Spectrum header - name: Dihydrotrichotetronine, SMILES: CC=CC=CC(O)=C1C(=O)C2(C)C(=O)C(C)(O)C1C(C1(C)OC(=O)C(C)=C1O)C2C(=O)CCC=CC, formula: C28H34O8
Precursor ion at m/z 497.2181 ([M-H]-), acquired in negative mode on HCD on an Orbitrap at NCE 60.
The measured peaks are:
strong (>30%): 99.045 [C5H7O2-] 109.066 [C7H9O-] 127.040 [C6H7O3-] 135.045 [C8H7O2-] 249.112 [C14H17O4-]
medium (5-30%): 83.050 [C5H7O-] 111.045 [C6H7O2-] 121.066 [C8H9O-] 123.081 [C8H11O-] 135.081 [C9H11O-] 149.060 [C9H9O2-] 153.055 [C8H9O3-] 191.071 [C11H11O3-] 203.071 [C12H11O3-] 205.122 [C13H17O2-] 217.123 [C14H17O2-]
